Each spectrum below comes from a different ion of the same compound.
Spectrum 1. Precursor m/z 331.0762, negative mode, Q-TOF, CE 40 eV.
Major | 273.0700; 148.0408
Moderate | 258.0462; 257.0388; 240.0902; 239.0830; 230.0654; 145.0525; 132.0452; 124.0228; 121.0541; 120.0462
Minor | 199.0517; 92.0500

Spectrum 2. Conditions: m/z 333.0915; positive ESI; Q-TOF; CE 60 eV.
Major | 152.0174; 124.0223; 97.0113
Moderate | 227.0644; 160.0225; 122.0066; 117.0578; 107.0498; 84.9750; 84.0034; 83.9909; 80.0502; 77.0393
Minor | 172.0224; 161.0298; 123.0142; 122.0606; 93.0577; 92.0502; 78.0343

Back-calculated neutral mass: 332.0835 from 331.0762 as [M-H]-; 332.0842 from 333.0915 as [M+H]+.
FORMULA	C16H16N2O4S
FRAGMENTS	from the [M-H]- precursor, 273.0700 C14H13N2O2S-; 258.0462 C13H10N2O2S-; 257.0388 C13H9N2O2S-; 148.0408 C8H6NO2-; 121.0541 C7H7NO-
SMILES	Cc1cc(OCC(=O)O)ccc1NC(=O)c1csc(C2CC2)n1
